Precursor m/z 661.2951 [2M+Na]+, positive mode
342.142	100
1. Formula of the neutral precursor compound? C16H21N3O4
2. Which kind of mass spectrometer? Bruker timsTOF Pro 2
3. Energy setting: 20 eV
4. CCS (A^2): 247.4
